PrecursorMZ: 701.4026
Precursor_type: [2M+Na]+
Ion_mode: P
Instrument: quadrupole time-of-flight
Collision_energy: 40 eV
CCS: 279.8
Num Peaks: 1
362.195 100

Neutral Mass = 339.2059
Formula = C19H25N5O
Fragments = 362.195 C19H25N5NaO+
